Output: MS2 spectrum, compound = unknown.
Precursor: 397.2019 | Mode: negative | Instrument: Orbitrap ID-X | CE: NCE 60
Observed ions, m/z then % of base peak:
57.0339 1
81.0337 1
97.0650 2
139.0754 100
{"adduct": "[M-H]-", "formula": "C24H30O5", "smiles": "COc1ccccc1C1C2=C(CC(C)(C)CC2=O)OC2(O)CC(C)(C)CC(=O)C12"}
